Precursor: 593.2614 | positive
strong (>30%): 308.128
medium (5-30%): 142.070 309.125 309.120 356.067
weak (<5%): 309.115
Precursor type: [2M+Na]+
What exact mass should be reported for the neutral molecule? 285.1365
Identify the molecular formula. C17H19NO3
Instrument: Bruker timsTOF Pro 2
Collision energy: 40 eV
CCS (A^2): 227.2
